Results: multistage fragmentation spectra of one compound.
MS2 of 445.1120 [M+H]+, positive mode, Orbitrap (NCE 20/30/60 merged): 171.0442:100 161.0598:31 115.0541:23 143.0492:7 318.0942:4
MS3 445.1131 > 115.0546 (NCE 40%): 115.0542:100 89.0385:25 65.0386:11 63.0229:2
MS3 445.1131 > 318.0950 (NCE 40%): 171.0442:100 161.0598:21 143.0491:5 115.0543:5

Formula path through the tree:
C23H20ClF2N2O3+ -(C14H13ClF2N2O3)-> C9H7+
C23H20ClF2N2O3+ -(C6H6ClN)-> C17H14F2NO3+
Suggest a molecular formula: C23H19ClF2N2O3. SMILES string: c1c(C(=O)N2CC(C(=O)Nc3ccc(Cl)cc3)CC(F)(F)C2)cccc1-c1ccco1.
